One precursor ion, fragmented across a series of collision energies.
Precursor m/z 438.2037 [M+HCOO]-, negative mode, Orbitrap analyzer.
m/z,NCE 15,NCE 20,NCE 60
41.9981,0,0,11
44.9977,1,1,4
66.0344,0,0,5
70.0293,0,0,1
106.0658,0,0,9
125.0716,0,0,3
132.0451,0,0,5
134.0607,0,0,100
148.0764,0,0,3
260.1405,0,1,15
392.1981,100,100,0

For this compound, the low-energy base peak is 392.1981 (C23H26N3O3-) and the high-energy base peak is 134.0607 (C8H8NO-).
Major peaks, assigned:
392.1981 C23H26N3O3-; 260.1405 C14H18N3O2-; 134.0607 C8H8NO-; 41.9981 CNO-
Which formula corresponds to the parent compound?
C23H27N3O3
Molecular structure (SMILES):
O=C(NC1CCN(C(=O)CCc2ccccc2)CC1)c1cc(C2CC2)[nH]c(=O)c1
